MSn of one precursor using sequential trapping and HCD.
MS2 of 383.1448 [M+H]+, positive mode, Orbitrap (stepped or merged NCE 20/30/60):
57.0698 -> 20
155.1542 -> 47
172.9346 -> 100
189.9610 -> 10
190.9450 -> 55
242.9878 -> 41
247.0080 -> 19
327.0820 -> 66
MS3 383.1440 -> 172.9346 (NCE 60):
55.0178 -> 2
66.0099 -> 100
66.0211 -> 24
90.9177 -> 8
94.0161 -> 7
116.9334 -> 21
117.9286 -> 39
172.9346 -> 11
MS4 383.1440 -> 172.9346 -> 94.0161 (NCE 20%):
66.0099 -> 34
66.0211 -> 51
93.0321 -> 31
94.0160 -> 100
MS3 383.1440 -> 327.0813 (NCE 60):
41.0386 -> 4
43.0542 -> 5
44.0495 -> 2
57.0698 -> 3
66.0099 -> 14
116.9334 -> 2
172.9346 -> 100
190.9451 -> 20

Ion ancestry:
C17H28BrN4O+ -(C13H26N2)-> C4H2BrN2O+ -(Br)-> C4H2N2O+
C17H28BrN4O+ -(C4H8)-> C13H20BrN4O+
Which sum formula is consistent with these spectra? C17H27BrN4O
Structure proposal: c1(C(=O)N(CCC#N)CC(CC)CC)nn(C(C)(C)C)cc1Br
